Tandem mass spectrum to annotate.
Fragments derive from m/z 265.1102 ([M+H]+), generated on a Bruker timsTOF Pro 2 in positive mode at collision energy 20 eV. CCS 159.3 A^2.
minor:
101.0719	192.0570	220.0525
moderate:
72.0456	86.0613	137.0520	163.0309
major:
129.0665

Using [M+H]+, the arithmetic 265.1102 - 1.0073 gives 264.1029 Da for M.
Taking C12H13FN4O2 from the 20 candidates at 10 ppm (+2.5 ppm error, RDBE 8).
Sub-formulas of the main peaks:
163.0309 C8H4FN2O+, loss of C4H10N2O
137.0520 C7H6FN2+, loss of C5H8N2O2
101.0719 C4H9N2O+, loss of C8H5FN2O
86.0613 C4H8NO+, loss of C8H6FN3O
72.0456 C3H6NO+, loss of C9H8FN3O
Pieces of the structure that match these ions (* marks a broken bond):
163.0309 *c1nc(-c2ccc(F)cc2)no1
101.0719 *NCC(=O)N(C)C
86.0613 *CC(=O)N(C)C
72.0456 *C(=O)N(C)C
All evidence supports C12H13FN4O2 with the connectivity Fc1ccc(-c2noc(NCC(=O)N(C)C)n2)cc1.
